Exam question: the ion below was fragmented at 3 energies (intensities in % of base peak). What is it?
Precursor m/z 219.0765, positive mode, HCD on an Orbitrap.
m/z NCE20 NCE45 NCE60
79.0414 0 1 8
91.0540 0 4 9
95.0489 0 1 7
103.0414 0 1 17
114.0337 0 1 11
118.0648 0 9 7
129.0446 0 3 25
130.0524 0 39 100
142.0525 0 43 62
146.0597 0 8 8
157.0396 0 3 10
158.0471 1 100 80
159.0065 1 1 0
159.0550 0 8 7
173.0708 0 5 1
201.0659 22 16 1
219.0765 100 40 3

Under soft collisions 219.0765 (C11H11N2O3+) leads; under hard collisions 130.0524 (C8H6N2+) leads.
Ionization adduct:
[M+H]+
Fragment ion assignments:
201.0659 C11H9N2O2+; 158.0471 C9H6N2O+; 157.0396 C9H5N2O+; 142.0525 C9H6N2+; 130.0524 C8H6N2+; 129.0446 C8H5N2+
State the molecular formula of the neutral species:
C11H10N2O3
Identify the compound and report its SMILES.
COc1ccc(-n2ccc(C(=O)O)n2)cc1
